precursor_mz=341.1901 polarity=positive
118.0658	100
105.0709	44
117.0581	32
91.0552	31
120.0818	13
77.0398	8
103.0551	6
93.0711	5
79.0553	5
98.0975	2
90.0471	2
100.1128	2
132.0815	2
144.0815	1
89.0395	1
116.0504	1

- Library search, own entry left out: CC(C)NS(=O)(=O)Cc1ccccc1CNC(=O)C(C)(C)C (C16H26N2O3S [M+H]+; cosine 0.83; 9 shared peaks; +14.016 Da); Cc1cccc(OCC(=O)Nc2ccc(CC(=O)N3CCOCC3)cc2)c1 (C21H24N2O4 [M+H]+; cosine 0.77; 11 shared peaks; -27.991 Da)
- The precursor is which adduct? [M+H]+
- Monoisotopic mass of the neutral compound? 340.1821
- Empirical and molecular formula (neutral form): C17H28N2O3S
- Precursor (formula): C17H29N2O3S+
- Which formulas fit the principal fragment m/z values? 120.0818 C8H10N+; 118.0658 C8H8N+; 117.0581 C8H7N+; 105.0709 C8H9+; 91.0552 C7H7+
- Motif-indicating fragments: 91.0552 = benzyl/tropylium, 77.0398 = phenyl
- Which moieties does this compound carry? methoxy, tertiary amine, sulfonamide, benzene ring
- Structure, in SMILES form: COCCS(=O)(=O)NCc1ccccc1CN1CCCCCC1
- Compound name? N-({2-[(azepan-1-yl)methyl]phenyl}methyl)-2-methoxyethane-1-sulfonamide
- MS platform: Bruker timsTOF Pro 2
- CE: 60 eV
- CCS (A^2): 174.3
